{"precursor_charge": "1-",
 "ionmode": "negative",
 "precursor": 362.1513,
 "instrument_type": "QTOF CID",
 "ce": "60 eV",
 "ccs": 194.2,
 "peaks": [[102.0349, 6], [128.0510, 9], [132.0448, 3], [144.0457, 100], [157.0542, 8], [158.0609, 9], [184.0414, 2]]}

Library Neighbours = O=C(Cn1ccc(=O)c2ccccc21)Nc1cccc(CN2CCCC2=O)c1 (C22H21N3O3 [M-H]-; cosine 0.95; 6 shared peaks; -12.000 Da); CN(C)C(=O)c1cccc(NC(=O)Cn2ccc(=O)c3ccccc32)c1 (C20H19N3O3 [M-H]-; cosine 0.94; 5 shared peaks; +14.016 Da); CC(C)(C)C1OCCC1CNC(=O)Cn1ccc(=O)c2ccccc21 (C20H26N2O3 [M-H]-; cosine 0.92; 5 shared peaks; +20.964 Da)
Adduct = [M-H]-
Neutral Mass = 363.1583
Candidate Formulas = C21H21N3O3 (+0.8 ppm), C16H19F2N7O (-9.2 ppm), C17H25N5S2 (+9.5 ppm); 69 CHNOPSFCl formulas within 10 ppm
Formula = C21H21N3O3
Fragments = 158.0609 C10H8NO-; 144.0457 C9H6NO-; 128.0510 C9H6N-
Groups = amide, benzene ring, pyridine
Smiles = CCNC(=O)c1ccc(C)c(NC(=O)Cn2ccc(=O)c3ccccc32)c1
